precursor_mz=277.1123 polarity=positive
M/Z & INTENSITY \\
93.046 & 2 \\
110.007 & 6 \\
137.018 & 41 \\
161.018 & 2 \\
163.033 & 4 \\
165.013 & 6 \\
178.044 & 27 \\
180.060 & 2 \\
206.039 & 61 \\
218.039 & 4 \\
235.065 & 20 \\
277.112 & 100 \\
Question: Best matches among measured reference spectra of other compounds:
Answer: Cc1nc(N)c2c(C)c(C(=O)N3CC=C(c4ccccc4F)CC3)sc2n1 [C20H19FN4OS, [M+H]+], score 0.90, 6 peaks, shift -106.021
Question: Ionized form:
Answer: [M+H]+
Question: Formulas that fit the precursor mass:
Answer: C8H19F2N2O4P (-0.1 ppm), C13H22ClO2P (+1.6 ppm), C13H16N4OS (+2.0 ppm), C7H18F2N4O3S (-6.3 ppm), C14H17N2O2P (+8.2 ppm); 24 CHNOPSFCl formulas within 10 ppm
Question: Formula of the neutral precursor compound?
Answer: C13H16N4OS
Question: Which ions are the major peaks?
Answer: 235.065 C10H11N4OS+; 206.039 C9H8N3OS+; 178.044 C8H8N3S+
Question: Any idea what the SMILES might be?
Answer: Cc1nc(N)c2c(C)c(C(=O)N3CCC3C)sc2n1
Question: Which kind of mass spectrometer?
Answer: Bruker timsTOF Pro 2
Question: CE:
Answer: 20/40/60 eV combined
Question: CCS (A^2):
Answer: 165.8
